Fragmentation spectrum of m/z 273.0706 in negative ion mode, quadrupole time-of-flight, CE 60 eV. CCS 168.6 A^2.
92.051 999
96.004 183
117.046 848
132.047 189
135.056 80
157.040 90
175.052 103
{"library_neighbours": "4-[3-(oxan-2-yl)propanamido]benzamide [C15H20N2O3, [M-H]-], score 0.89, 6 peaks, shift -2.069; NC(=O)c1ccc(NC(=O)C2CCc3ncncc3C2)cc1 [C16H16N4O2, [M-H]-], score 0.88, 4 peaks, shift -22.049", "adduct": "[M-H]-", "formula": "C14H14N2O2S", "groups": "amide; benzene ring; thiophene", "smiles": "N(C(=O)CCc1ccsc1)c1ccc(C(N)=O)cc1"}
